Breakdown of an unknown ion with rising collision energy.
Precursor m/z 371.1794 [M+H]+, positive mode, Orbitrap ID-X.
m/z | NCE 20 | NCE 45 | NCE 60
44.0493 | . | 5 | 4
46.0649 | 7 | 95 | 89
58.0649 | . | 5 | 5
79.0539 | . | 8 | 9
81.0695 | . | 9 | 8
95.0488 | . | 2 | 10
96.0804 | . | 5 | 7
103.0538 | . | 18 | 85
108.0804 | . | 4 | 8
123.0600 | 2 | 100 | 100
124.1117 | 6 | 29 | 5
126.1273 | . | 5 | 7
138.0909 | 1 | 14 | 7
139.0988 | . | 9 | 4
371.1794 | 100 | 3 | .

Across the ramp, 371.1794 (C18H28FN2O3S+) is the base peak at the low end and 123.0600 (C8H8F+) at the high end.
FRAGMENTS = 138.0909 C8H12NO+; 124.1117 C8H14N+; 123.0600 C8H8F+; 103.0538 C8H7+; 46.0649 C2H8N+
FORMULA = C18H27FN2O3S
SMILES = CN(C)C1CCC2C(C1)OCCN2S(=O)(=O)CCc1ccc(F)cc1
